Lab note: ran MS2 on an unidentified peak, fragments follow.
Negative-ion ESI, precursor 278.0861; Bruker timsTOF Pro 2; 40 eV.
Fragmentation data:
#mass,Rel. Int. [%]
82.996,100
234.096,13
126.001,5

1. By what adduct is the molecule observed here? [M-H]-
2. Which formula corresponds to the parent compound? C14H17NO3S
3. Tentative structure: O=C(c1ccsc1)N1CC2CCCCC2(C(=O)O)C1
